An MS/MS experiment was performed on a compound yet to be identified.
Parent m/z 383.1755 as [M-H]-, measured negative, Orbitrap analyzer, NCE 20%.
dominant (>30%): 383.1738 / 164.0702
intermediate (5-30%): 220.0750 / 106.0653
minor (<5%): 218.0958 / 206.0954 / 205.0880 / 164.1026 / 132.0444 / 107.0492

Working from [M-H]-: M = 383.1755 + 1.0073 = 384.1828 Da.
5 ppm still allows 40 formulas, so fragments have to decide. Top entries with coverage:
C15H22F2N8O2 -1.6 ppm, 93%
C25H24N2O2 -2.6 ppm, 99%
C16H26FN6O2P -2.9 ppm, 98%
C12H23F3N8O3 -4.5 ppm, 96%
The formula C25H24N2O2 best accounts for the observed fragments, at -2.6 ppm and RDBE 15.
Product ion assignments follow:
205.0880 C15H11N-, loss of C10H12NO2
164.0702 C9H10NO2-, loss of C16H13N
107.0492 C7H7O-, loss of C18H16N2O
106.0653 C7H8N-, loss of C18H15NO2
Substructures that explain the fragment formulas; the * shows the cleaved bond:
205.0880 *C(c1ccccc1)c1c[nH]c2ccccc12
164.0702 *NC(=O)COc1ccc(C)cc1
107.0492 *Oc1ccc(C)cc1
Identified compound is N-[2-(1H-indol-3-yl)-2-phenylethyl]-2-(4-methylphenoxy)acetamide; C25H24N2O2; Cc1ccc(OCC(=O)NCC(c2ccccc2)c2c[nH]c3ccccc23)cc1
